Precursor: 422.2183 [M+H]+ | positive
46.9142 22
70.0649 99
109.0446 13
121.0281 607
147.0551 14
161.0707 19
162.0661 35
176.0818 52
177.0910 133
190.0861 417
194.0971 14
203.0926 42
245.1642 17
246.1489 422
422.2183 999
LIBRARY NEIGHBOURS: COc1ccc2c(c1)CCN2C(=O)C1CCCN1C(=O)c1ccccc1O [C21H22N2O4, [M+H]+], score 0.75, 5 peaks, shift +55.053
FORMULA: C23H27N5O3
FRAGMENTS: 246.1489 C15H20NO2+; 203.0926 C10H11N4O+; 190.0861 C11H12NO2+; 177.0910 C11H13O2+; 162.0661 C8H8N3O+; 121.0281 C7H5O2+; 70.0649 C4H8N+
SMILES: CCCCOc1ccc(C(=O)N2CCN(c3nc4ccncc4n(C)c3=O)CC2)cc1
NAME: 2-[4-(4-BUTOXYBENZOYL)PIPERAZIN-1-YL]-4-METHYL-3H,4H-PYRIDO[3,4-B]PYRAZIN-3-ONE
INSTRUMENT: Orbitrap ID-X
COLLISION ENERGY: merged NCE 20/45/60
